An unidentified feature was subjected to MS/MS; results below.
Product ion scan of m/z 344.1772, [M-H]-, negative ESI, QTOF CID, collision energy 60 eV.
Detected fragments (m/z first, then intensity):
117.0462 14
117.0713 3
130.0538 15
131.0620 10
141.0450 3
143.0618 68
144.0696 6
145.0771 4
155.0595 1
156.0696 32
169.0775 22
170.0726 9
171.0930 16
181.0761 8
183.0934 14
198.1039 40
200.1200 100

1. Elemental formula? C22H23N3O
2. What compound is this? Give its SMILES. O=C(C1CC1c1ccccc1)N1CCC(c2nc3ccccc3[nH]2)CC1
